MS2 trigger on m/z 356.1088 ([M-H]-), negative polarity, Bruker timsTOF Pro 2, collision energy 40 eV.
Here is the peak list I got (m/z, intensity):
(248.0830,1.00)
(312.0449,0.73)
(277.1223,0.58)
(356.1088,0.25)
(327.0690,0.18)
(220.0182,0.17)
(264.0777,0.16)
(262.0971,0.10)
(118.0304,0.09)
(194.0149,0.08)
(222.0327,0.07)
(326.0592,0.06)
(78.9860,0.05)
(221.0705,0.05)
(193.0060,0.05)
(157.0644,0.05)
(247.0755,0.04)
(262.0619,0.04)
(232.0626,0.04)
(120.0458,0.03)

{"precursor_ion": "C18H18N3O3S-", "fragments": "312.0449 C15H10N3O3S-, 277.1223 C17H15N3O-, 248.0830 C15H10N3O-", "formula": "C18H19N3O3S", "smiles": "CCOc1cccc(CNc2ncnc3ccc(S(C)(=O)=O)cc23)c1"}
